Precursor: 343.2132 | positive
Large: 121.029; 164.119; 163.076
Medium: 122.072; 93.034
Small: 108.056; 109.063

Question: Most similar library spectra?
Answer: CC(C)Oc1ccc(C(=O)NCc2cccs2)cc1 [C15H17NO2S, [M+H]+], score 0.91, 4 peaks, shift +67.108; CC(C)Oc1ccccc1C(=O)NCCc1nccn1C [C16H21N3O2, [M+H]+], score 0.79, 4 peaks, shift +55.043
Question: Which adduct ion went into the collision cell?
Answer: [M+H]+
Question: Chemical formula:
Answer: C19H26N4O2
Question: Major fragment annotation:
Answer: 164.119 C9H14N3+, 163.076 C10H11O2+, 122.072 C6H8N3+, 121.029 C7H5O2+, 93.034 C6H5O+
Question: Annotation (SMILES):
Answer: CCCOc1ccc(C(=O)NCCc2nnc3n2CCCCC3)cc1
Question: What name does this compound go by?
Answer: 4-propoxy-N-(2-{5H,6H,7H,8H,9H-[1,2,4]triazolo[4,3-a]azepin-3-yl}ethyl)benzamide
Question: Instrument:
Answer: Bruker timsTOF Pro 2
Question: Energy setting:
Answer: 40 eV
Question: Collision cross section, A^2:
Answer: 194.7
